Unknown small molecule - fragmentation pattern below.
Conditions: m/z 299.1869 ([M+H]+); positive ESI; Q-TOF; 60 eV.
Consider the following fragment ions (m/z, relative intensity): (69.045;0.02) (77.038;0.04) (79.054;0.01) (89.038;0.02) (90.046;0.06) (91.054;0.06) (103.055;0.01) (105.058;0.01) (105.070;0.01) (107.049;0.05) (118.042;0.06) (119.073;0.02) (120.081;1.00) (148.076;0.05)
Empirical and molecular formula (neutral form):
C17H22N4O
Annotation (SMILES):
CNC(=O)c1ccc(CN2CCCCC2c2ncc[nH]2)cc1
